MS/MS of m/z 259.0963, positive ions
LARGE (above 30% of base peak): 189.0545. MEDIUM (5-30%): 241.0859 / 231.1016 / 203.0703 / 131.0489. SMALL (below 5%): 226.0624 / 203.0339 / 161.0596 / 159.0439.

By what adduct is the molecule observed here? [M+H]+. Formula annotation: C15H14O4. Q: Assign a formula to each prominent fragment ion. 241.0859 C15H13O3+; 189.0545 C11H9O3+; 131.0489 C9H7O+. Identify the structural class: Coumarins and derivatives. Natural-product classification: Shikimates and Phenylpropanoids / Coumarins. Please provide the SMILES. C=C(C)C(=O)Cc1c(OC)ccc2ccc(=O)oc12. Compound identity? Murrayone. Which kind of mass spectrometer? Orbitrap ID-X. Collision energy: NCE 30.
